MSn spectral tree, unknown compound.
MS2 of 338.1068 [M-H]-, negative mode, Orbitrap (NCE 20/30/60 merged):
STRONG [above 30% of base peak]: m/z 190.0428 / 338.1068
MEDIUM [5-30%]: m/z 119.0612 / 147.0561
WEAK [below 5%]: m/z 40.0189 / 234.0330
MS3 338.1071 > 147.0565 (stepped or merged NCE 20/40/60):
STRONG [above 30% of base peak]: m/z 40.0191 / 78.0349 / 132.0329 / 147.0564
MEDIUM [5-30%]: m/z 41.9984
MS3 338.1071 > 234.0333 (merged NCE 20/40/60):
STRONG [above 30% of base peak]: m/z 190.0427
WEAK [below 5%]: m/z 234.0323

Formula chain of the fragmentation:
C19H17ClN3O- -(C11H10ClN)-> C8H7N2O-
1. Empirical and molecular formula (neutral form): C19H18ClN3O
2. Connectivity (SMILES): CC(NC(=O)c1cc(-c2ccc(Cl)cc2)cn1C)c1cccnc1
3. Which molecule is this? 4-(4-CHLOROPHENYL)-1-METHYL-N-[1-(PYRIDIN-3-YL)ETHYL]-1H-PYRROLE-2-CARBOXAMIDE
